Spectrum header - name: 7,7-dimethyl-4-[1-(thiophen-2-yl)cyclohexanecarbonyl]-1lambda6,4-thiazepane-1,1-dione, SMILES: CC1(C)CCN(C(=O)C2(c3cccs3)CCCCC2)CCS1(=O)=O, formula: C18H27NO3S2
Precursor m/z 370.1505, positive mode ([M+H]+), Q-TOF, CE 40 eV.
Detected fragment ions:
m/z|Relative|ion
81.0705|7|C6H9+
97.0111|100|C5H5S+
123.0266|4|C7H7S+
165.0736|77|C10H13S+
